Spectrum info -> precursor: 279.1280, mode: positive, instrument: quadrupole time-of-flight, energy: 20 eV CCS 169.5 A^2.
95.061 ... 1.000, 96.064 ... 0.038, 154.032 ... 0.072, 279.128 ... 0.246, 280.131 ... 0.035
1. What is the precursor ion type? [M+H]+
2. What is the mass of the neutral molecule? 278.1201
3. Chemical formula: C13H18N4OS
4. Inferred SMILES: CC(C)c1ncc(C(=O)N(C)Cc2nccn2C)s1
